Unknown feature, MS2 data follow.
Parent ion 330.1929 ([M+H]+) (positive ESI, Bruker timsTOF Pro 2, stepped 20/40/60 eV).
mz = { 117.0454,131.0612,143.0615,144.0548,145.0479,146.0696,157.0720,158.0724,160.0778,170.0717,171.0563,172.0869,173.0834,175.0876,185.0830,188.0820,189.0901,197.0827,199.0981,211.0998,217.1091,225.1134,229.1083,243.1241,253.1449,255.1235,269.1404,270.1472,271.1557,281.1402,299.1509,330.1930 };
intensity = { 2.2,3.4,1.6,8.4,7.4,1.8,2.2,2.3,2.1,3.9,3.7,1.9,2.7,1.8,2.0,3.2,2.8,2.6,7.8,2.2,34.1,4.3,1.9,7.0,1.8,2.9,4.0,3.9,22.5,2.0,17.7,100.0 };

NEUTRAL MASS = 329.1852
PRECURSOR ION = C17H24N5O2+
FRAGMENTS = 299.1509 C16H19N4O2+, 271.1557 C15H19N4O+, 269.1404 C15H17N4O+, 243.1241 C13H15N4O+, 225.1134 C13H13N4+, 217.1091 C11H13N4O+, 199.0981 C11H11N4+, 144.0548 C8H6N3+
NEUTRAL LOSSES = CH5N (methylamine) to 299.1509
FORMULA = C17H23N5O2
RDBE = 9
GROUPS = amide, alcohol, aniline nitrogen, benzene ring, piperidine, pyrimidine
SMILES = CNC(=O)C1CCN(c2nc(NCCO)c3ccccc3n2)CC1
